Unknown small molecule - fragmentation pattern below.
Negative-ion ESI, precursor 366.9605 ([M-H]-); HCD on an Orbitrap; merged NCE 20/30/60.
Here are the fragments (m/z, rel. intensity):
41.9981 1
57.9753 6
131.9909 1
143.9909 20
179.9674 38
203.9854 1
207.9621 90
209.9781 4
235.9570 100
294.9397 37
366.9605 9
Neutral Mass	367.9692
Precursor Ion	C14H8ClN2O4S2-
Formula	C14H9ClN2O4S2
Rdbe	11
Groups	carboxylic acid, phenol, benzene ring, thiazole, aryl chloride
Smiles	O=C(O)CCn1c(O)c(C2=c3cc(Cl)ccc3=NC2=O)sc1=S
